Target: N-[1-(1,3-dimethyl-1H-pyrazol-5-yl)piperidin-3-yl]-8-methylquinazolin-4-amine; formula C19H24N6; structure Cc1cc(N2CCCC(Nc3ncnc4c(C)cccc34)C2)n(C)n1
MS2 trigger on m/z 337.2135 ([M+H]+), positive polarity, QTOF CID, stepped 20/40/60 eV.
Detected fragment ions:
strong (>30%): 178.135 [C10H16N3+] 337.214 [C19H25N6+]
medium (5-30%): 83.061 [C4H7N2+] 109.076 [C6H9N2+] 110.072 [C5H8N3+] 122.072 [C6H8N3+] 124.087 [C6H10N3+] 150.103 [C8H12N3+] 184.088 [C11H10N3+] 226.134 [C14H16N3+]
weak (<5%): 95.060 [C5H7N2+] 119.061 [C7H7N2+] 134.096 135.094 [C8H11N2+] 147.092 [C9H11N2+] 160.087 [C9H10N3+] 162.104 [C9H12N3+] 163.111 [C9H13N3+]
